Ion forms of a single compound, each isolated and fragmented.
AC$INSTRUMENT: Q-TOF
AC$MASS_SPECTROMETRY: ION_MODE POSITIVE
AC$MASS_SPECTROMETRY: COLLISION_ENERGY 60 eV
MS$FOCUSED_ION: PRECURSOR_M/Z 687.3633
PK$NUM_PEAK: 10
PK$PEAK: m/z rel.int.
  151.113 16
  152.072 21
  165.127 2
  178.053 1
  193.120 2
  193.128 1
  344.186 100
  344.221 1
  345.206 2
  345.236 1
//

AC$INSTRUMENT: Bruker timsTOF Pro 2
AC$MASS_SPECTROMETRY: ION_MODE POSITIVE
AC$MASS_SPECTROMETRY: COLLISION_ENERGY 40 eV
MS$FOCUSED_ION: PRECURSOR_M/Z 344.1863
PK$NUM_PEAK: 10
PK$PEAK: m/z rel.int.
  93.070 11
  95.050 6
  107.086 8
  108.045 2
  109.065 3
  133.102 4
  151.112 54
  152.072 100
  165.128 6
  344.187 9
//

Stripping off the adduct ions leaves 343.1780 from 687.3633 as [2M+H]+; 343.1790 from 344.1863 as [M+H]+.
Formula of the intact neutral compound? C20H25NO4. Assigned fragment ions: from the [2M+H]+ precursor, 344.186 C20H26NO4+; 152.072 C8H10NO2+; 151.113 C10H15O+. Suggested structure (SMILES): O=C(CC12CC3CC(CC(O)(C3)C1)C2)Nc1cccc2c1OCCO2.
